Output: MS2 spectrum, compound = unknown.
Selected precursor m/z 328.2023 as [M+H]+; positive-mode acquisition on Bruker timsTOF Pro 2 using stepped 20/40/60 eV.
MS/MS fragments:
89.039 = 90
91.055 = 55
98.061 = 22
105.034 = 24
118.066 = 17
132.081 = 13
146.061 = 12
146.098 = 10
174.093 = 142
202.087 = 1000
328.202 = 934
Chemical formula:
C19H25N3O2
Propose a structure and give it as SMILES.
O=C1CCCN1Cc1ccc(C(=O)N2CCCC3CNCC32)cc1
